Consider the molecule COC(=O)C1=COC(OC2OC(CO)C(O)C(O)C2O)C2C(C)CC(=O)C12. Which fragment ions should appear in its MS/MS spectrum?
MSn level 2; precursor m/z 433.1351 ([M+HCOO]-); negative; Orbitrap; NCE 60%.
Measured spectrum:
(44.9978,100.0) <CHO2->, (101.0240,63.2) <C4H5O3->, (68.9978,20.8) <C3HO2->, (59.0135,12.7) <C2H3O2->, (271.0238,10.2), (121.0655,6.2) <C8H9O->, (255.0287,6.2), (193.0494,5.1) <C10H9O4->, (71.0135,4.8) <C3H3O2->
